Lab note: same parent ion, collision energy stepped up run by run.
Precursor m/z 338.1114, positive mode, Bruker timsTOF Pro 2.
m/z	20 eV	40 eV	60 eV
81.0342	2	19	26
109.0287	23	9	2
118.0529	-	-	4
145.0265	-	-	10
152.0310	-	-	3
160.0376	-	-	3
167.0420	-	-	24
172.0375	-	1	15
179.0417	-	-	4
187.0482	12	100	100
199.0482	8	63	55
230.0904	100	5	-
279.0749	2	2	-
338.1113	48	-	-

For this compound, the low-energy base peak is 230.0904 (C10H11F3N3+) and the high-energy base peak is 187.0482 (C8H6F3N2+).
- Which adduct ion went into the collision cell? [M+H]+
- Which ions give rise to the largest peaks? 230.0904 C10H11F3N3+, 199.0482 C9H6F3N2+, 187.0482 C8H6F3N2+, 167.0420 C8H5F2N2+, 109.0287 C6H5O2+
- Based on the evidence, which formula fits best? C16H14F3N3O2
- Name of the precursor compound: 2-(furan-3-yl)-N-methyl-N-{[5-(trifluoromethyl)-1H-1,3-benzodiazol-2-yl]methyl}acetamide
- Translate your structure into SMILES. CN(Cc1nc2cc(C(F)(F)F)ccc2[nH]1)C(=O)Cc1ccoc1
